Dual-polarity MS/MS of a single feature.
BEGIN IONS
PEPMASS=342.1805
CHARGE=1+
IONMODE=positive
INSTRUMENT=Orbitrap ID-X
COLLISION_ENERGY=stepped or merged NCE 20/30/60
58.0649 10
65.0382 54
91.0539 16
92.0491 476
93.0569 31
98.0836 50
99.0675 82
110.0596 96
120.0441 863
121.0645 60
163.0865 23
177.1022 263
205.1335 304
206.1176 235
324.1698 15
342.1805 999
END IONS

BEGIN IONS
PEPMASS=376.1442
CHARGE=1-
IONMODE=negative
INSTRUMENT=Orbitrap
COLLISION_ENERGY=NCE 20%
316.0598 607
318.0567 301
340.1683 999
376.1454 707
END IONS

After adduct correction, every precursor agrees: 341.1732 from 342.1805 as [M+H]+; 341.1748 from 376.1442 as [M+Cl]-.
{"formula": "C19H23N3O3", "fragments": "from the [M+H]+ precursor, 206.1176 C12H16NO2+, 205.1335 C12H17N2O+, 177.1022 C10H13N2O+, 120.0441 C7H6NO+, 92.0491 C6H6N+", "smiles": "Cc1cccc(OCC(=O)NCCCNC(=O)c2ccc(C)nc2)c1"}
